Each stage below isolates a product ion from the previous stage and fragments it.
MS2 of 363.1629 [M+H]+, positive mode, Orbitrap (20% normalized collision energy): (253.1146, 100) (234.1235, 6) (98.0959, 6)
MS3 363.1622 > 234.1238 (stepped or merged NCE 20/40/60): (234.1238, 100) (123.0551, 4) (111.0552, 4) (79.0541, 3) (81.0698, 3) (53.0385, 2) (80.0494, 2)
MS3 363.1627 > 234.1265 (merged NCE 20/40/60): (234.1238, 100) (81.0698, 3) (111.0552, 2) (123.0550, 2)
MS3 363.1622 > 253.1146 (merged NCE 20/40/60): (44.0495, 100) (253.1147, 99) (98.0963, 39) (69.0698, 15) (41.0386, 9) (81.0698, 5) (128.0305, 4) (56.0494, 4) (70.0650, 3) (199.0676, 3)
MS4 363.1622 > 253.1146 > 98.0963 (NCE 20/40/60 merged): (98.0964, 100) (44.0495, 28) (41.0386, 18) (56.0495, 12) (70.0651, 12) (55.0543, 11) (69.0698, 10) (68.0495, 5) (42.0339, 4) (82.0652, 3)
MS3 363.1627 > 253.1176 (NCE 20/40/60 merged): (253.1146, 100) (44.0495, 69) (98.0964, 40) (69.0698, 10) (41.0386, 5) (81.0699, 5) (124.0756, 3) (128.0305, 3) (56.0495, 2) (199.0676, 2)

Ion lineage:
C18H21F2N4O2+ -(C6H5F2N)-> C12H16N3O2+
C18H21F2N4O2+ -(C5H6N2O)-> C13H15F2N2O+ -(C7H3F2NO)-> C6H12N+
Question: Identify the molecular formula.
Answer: C18H20F2N4O2
Question: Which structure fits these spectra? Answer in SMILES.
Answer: Cc1cnc(OCC2CCCN(C(=O)Nc3c(F)cccc3F)C2)nc1
